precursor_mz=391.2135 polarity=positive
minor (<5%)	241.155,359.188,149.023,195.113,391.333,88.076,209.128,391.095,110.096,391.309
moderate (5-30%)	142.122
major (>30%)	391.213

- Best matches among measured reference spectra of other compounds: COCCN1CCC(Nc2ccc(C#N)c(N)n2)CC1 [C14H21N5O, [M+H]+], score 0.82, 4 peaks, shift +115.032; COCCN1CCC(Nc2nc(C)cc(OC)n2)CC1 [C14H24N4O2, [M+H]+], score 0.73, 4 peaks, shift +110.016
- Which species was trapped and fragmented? [M+H]+
- Identify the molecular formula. C20H27FN4O3
- Ring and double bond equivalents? 9
- What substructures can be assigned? amide, methoxy, tertiary amine, benzene ring, pyrrolidine, aryl fluoride
- Please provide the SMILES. COCCN1CCCC1CNC(=O)CCc1nc(-c2ccc(C)c(F)c2)no1
- Which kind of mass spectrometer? Orbitrap ID-X
- Which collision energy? NCE 20
